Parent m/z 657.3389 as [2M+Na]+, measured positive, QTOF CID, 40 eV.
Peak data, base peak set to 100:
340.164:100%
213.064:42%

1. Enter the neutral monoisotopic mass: 317.1739
2. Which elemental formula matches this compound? C17H23N3O3
3. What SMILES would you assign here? Cn1nc(CC(=O)N(CC(=O)O)CC(C)(C)C)c2ccccc21
4. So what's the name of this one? 2-[N-(2,2-dimethylpropyl)-2-(1-methyl-1H-indazol-3-yl)acetamido]acetic acid
